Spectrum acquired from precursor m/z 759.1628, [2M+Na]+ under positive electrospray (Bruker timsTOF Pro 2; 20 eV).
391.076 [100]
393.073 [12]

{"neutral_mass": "368.0864", "formula": "C16H20N2O4S2", "precursor_ion": "C32H40N4NaO8S4+"}
